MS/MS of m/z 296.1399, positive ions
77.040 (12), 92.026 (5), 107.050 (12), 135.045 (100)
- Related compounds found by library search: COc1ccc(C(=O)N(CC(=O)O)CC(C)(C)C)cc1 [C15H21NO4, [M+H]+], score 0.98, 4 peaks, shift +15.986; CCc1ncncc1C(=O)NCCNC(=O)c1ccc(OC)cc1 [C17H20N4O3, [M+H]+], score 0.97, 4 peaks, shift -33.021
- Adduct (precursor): [M+H]+
- Formulas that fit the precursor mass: C9H19ClFN7O (+0.9 ppm), C17H17N3O2 (+1.9 ppm), C16H22ClNO2 (-4.3 ppm), C10H14FN9O (+7.1 ppm), C14H21N3O2S (-9.6 ppm); 23 CHNOPSFCl formulas within 10 ppm
- Anyone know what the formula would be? C17H17N3O2
- Detected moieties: amide, methoxy, nitrile, benzene ring, pyridine
- Enter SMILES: N(CCC#N)(Cc1ccccn1)C(=O)c1ccc(OC)cc1
- Chemical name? N-(2-cyanoethyl)-4-methoxy-N-[(pyridin-2-yl)methyl]benzamide
- Instrument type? Bruker timsTOF Pro 2
- Energy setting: 40 eV
- Collision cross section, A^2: 168.1
